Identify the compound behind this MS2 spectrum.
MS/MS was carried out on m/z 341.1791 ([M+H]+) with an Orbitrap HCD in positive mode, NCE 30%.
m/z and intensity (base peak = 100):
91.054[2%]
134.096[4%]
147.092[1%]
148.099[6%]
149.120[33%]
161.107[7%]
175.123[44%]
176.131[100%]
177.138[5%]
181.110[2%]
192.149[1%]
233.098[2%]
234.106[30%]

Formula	C19H24N4S
Smiles	CCN(CC)c1ccc(C=NNC(=S)NCc2ccccc2)cc1
